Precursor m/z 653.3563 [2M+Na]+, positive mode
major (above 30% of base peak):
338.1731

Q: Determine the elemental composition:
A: C19H25NO3
Q: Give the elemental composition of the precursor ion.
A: C38H50N2NaO6+
Q: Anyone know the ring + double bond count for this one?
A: 8
Q: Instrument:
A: Bruker timsTOF Pro 2
Q: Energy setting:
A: 20 eV
Q: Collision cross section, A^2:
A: 241.3
